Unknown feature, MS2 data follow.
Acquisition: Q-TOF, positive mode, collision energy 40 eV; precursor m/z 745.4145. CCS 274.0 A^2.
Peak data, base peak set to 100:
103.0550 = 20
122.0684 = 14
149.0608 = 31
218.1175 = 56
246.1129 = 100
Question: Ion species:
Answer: [2M+H]+
Question: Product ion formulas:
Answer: 246.1129 C14H16NO3+; 218.1175 C13H16NO2+; 149.0608 C9H9O2+; 103.0550 C8H7+
Question: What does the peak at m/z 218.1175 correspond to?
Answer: C13H16NO2+
Question: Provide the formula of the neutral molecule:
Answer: C21H28N2O4
Question: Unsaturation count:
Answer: 9
Question: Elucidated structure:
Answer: O=C(C1CCCN1C(=O)c1ccccc1OCC)N1CCOC2(CCC2)C1
